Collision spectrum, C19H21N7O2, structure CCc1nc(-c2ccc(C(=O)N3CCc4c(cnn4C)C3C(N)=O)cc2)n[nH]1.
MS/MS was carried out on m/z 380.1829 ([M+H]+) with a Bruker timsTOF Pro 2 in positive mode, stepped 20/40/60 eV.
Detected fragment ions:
(90.033,0.04), (117.045,0.07), (172.087,0.43), (200.082,1.00), (229.107,0.02), (335.162,0.52), (363.154,0.04), (380.182,0.04)
Collision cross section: 204.2
